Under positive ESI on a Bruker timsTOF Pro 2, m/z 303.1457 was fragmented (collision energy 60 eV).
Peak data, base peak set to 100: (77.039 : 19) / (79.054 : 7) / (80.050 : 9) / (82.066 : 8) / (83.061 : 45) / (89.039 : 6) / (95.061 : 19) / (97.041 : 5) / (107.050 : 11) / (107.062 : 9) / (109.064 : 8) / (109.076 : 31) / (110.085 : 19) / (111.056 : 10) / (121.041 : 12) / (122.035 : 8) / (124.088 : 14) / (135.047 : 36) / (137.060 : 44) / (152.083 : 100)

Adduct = [M+H]+
Neutral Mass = 302.1379
Precursor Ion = C15H19N4O3+
Fragments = 152.083 C7H10N3O+; 137.060 C8H9O2+; 135.047 C8H7O2+; 109.076 C6H9N2+; 95.061 C5H7N2+
Diagnostic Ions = 77.039 = phenyl
Formula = C15H18N4O3
Rdbe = 9
Groups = carboxylic acid; urea; benzene ring; pyrazole
Smiles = Cc1nn(C)c(C)c1NC(=O)NCc1cccc(C(=O)O)c1
